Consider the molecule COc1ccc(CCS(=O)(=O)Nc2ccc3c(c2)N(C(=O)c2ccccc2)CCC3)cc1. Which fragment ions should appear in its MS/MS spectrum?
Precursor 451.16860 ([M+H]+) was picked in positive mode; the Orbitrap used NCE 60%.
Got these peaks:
'77.03820','3'(C6H5+)  '79.05379','16'(C6H7+)  '95.04870','12'(C6H7O+)  '103.05380','13'(C8H7+)  '105.03303','82'(C7H5O+)  '105.06943','58'(C8H9+)  '120.05650','10'(C8H8O+)  '135.07996','100'(C9H11O+)  '147.09135','3'(C9H11N2+)  '211.08638','7'(C13H11N2O+)  '223.08632','6'(C14H11N2O+)  '251.11769','6'(C16H15N2O+)
